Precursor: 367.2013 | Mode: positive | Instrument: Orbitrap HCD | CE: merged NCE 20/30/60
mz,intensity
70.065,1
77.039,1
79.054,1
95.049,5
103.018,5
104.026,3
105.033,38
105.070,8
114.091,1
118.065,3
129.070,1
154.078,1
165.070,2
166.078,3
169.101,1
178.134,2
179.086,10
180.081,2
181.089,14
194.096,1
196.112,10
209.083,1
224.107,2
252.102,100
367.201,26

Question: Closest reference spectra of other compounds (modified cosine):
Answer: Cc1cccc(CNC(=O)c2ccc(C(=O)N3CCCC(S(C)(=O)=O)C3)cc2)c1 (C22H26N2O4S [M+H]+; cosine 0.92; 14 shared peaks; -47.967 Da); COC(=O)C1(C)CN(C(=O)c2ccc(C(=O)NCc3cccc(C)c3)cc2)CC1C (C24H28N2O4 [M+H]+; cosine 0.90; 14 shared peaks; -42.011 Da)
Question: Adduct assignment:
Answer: [M+H]+
Question: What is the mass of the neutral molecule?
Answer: 366.1943
Question: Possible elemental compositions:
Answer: C22H26N2O3 (-0.9 ppm), C15H23FN8O2 (+3.3 ppm), C16H32Cl2N4O (-3.5 ppm); 23 CHNOPSFCl formulas within 5 ppm
Question: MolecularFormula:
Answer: C22H26N2O3
Question: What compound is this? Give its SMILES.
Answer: COCC1CCN(C(=O)c2ccc(C(=O)NCc3cccc(C)c3)cc2)C1
